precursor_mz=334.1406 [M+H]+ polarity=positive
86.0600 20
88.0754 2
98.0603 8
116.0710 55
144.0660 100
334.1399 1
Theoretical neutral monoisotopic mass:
333.1325
Formulas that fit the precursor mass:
C16H25ClFNOS (+1.1 ppm), C16H19N3O5 (+2.6 ppm), C10H20N7O4P (+5.7 ppm), C9H24FN5O3S2 (+8.6 ppm), C10H24ClN3O7 (+9.1 ppm); 53 CHNOPSFCl formulas within 10 ppm
Based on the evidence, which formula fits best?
C16H19N3O5
Fragment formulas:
144.0660 C6H10NO3+, 116.0710 C5H10NO2+, 98.0603 C5H8NO+, 86.0600 C4H8NO+
Connectivity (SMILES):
COc1cc(-c2noc(CN3CCOCC3C(=O)O)n2)ccc1C
Instrument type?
Bruker timsTOF Pro 2
CE:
20/40/60 eV combined
CCS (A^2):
181.9
